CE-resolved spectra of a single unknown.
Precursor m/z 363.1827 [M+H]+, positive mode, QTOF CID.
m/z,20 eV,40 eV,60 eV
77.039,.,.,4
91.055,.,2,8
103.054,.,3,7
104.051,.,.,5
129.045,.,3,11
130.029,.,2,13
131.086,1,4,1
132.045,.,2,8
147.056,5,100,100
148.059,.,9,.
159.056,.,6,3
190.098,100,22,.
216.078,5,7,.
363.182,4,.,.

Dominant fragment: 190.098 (C10H12N3O+) at low energy, 147.056 (C8H7N2O+) at high energy.
Major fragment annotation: 190.098 C10H12N3O+; 147.056 C8H7N2O+; 130.029 C8H4NO+; 129.045 C8H5N2+. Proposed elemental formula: C21H22N4O2. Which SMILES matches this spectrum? CN(Cc1nc2ccccc2c(=O)[nH]1)C(=O)NCC1(c2ccccc2)CC1.
